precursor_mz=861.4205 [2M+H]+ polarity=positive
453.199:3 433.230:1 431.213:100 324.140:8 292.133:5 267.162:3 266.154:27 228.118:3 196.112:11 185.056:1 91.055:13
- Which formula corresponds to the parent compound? C27H27FN2O2
- Write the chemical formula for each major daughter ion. 431.213 C27H28FN2O2+; 266.154 C18H20NO+; 196.112 C14H14N+
- Top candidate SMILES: O=C(NCCc1ccc(F)cc1)C1CCC(=O)N(Cc2ccccc2)C1c1ccccc1
- Instrument: Bruker timsTOF Pro 2
- CE: stepped 20/40/60 eV
- Collision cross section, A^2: 294.0
